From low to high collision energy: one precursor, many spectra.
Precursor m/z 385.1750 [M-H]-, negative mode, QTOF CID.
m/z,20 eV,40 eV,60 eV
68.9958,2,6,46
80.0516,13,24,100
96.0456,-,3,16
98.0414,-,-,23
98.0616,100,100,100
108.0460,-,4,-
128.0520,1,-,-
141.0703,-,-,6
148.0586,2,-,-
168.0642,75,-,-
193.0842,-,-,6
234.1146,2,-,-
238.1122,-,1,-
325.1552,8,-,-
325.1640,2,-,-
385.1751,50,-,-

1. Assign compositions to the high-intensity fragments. 168.0642 C6H9F3NO-; 98.0616 C5H8NO-; 96.0456 C5H6NO-; 68.9958 CF3-
2. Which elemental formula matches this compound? C19H25F3N2O3
3. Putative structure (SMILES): CC1C(C(F)(F)F)OCCN1C(=O)NCC1(c2ccccc2)CCOCC1
4. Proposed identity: 3-methyl-N-[(4-phenyloxan-4-yl)methyl]-2-(trifluoromethyl)morpholine-4-carboxamide
